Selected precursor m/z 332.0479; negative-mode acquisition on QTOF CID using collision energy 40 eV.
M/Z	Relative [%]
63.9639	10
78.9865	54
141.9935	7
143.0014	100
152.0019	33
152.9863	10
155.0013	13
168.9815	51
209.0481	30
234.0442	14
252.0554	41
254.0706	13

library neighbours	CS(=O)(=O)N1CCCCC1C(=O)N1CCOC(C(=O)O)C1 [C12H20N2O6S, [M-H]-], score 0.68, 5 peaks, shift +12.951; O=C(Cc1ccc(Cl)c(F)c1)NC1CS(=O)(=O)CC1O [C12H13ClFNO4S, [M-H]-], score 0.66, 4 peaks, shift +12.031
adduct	[M-H]-
candidate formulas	C12H16ClN3O4S (+0.5 ppm), C14H7N9S (+2.0 ppm), C18H11ClF3N (+5.9 ppm), C12H17Cl2N5S (-9.0 ppm), C15H18Cl2FNS (+9.2 ppm); 89 CHNOPSFCl formulas within 10 ppm
formula	C12H16ClN3O4S
precursor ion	C12H15ClN3O4S-
rdbe	6
smiles	CS(=O)(=O)N1CCCCC1C(=O)Nc1ncc(Cl)cc1O
